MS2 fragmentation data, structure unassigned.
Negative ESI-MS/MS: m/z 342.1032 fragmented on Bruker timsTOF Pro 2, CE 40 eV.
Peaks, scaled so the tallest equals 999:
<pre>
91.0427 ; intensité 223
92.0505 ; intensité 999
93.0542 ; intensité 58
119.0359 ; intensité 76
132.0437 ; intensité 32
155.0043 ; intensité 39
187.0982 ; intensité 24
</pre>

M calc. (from [M-H]-): 342.1032 + 1.0073 = 343.1105 Da
Formula: C16H17N5O2S, +0.5 ppm, RDBE 11 (one of 67 candidates at 10 ppm).
Fragment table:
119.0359 C5H3N4-, loss of C11H13NO2S
92.0505 C6H6N-, loss of C10H10N4O2S
91.0427 C6H5N-, loss of C10H11N4O2S
Fragmentation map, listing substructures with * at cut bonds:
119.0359 *N(*)c1nccnc1C#N
92.0505 *Nc1ccccc1
91.0427 *Nc1ccccc1
What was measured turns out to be C1C(S(=O)(=O)Nc2ccccc2)CCCN1c1nccnc1C#N, i.e. C16H17N5O2S.
